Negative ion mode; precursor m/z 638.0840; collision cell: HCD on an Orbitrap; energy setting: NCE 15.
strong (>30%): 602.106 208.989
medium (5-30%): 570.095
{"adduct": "[M+Cl]-", "candidate_formulas": "C27H17F3N9O3P (+0.3 ppm), C27H23F6NO6S (-0.7 ppm), C30H17N7O8 (+1.2 ppm), C22H36Cl2N3O6PS2 (-2.4 ppm), C14H28ClF5N5O11P (+2.4 ppm); 442 CHNOPSFCl formulas within 5 ppm", "formula": "C27H23F6NO6S", "groups": "carboxylic acid; aniline nitrogen; sulfonamide; benzene ring; trifluoromethyl; aryl fluoride", "smiles": "CC(C)(CC1CN(S(=O)(=O)c2cccc(C(F)(F)F)c2)c2cc(-c3cc(F)cc(OC(F)F)c3)ccc2O1)C(=O)O", "name": "Cintirorgon"}
